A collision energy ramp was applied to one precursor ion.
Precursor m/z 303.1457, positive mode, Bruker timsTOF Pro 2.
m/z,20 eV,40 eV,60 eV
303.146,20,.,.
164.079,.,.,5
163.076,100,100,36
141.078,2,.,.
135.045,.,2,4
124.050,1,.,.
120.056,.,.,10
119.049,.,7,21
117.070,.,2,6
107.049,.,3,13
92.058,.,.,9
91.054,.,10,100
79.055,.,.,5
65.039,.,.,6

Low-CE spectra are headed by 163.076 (C10H11O2+); high-CE spectra are headed by 91.054 (C7H7+).
{"adduct": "[M+H]+", "fragments": "163.076 C10H11O2+, 119.049 C8H7O+, 107.049 C7H7O+, 91.054 C7H7+", "formula": "C15H18N4O3", "smiles": "CC(NC(=O)CCn1cncn1)c1ccc2c(c1)OCCO2"}
